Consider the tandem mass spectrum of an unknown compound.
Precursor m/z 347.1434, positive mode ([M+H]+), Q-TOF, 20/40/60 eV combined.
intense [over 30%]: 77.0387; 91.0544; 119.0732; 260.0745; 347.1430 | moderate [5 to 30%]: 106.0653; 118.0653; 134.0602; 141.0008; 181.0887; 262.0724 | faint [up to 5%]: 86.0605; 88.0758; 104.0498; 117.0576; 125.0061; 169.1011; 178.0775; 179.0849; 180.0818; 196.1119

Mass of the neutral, [M+H]+ basis: 347.1434 - 1.0073 = 346.1361 Da
Elemental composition C18H22N2O3S (+2.9 ppm, RDBE 9), picked from 79 formulas within 10 ppm.
With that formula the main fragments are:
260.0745 C14H14NO2S+, loss of morpholine (C4H9NO)
141.0008 C6H5O2S+, loss of C12H18N2O
119.0732 C8H9N+, loss of C10H14NO3S
118.0653 C8H8N+, loss of C10H15NO3S
106.0653 C7H8N+, loss of C11H15NO3S
91.0544 C7H7+, loss of C11H16N2O3S; benzyl/tropylium
77.0387 C6H5+, loss of C12H18N2O3S; phenyl
The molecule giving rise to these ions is Cc1ccc(CN2CCOCC2)cc1NS(=O)(=O)c1ccccc1 (C18H22N2O3S).
